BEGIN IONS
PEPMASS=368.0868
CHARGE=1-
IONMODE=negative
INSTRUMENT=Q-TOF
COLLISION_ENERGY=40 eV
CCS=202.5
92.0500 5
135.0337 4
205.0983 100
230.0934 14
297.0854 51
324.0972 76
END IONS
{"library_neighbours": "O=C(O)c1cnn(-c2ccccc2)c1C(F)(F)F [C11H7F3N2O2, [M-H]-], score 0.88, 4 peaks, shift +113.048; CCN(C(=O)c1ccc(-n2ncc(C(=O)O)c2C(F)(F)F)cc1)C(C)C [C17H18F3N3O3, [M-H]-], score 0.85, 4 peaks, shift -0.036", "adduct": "[M-H]-", "candidate_formulas": "C16H14F3N3O4 (+1.2 ppm), C24H13F2NO (-6.6 ppm), C11H15N9O4S (-7.3 ppm); 127 CHNOPSFCl formulas within 10 ppm", "formula": "C16H14F3N3O4", "neutral_losses": "CO2 (carbon dioxide) to 324.0972", "smiles": "O=C(O)c1cnn(-c2ccc(C(=O)N3CCOCC3)cc2)c1C(F)(F)F"}
